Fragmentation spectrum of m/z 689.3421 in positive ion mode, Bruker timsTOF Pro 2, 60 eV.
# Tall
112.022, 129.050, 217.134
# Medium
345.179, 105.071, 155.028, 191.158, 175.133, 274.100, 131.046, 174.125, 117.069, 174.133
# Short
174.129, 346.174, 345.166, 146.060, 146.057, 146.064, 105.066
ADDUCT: [2M+H]+
NEUTRAL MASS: 344.1671
FORMULA: C18H24N4OS
RDBE: 9
GROUPS: tertiary amine, urea, benzene ring, pyrrolidine, thiazole
SMILES: CC(NC(=O)NCc1cccc(CN2CCCC2)c1)c1nccs1
